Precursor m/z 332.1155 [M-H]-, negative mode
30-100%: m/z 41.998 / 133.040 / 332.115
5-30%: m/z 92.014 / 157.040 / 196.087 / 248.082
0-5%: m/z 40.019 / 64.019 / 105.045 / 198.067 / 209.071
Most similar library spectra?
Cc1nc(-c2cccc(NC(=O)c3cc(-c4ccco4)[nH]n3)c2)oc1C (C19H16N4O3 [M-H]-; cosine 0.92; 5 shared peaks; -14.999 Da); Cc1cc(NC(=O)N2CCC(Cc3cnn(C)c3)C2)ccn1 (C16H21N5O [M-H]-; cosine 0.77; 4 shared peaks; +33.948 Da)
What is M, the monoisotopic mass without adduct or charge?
333.1226
Give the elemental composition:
C18H15N5O2
Formula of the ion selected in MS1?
C18H14N5O2-
Annotated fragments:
133.040 C7H5N2O-; 41.998 CNO-
Hallmark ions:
41.998 = cyanate
Groups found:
amide; benzene ring; furan; pyrazole
What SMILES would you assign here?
Cc1ccn(-c2cccc(NC(=O)c3cc(-c4ccoc4)n[nH]3)c2)n1
MS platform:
Orbitrap ID-X
Which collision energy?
NCE 30
